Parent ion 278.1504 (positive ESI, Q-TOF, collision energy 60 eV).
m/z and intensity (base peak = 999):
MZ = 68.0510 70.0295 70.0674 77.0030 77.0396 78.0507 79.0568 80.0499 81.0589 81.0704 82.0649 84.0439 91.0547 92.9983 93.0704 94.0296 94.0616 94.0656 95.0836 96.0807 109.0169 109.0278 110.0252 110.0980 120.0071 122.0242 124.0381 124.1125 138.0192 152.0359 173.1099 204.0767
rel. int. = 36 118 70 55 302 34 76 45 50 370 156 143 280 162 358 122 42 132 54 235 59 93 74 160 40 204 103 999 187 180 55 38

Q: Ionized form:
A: [M+H]+
Q: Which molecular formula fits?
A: C14H19N3O3
Q: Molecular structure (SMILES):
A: COc1cc(=O)[nH]cc1C(=O)NC12CCCC1CNC2
Q: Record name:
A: rac-N-[(3aR,6aS)-octahydrocyclopenta[c]pyrrol-3a-yl]-4-methoxy-6-oxo-1,6-dihydropyridine-3-carboxamide
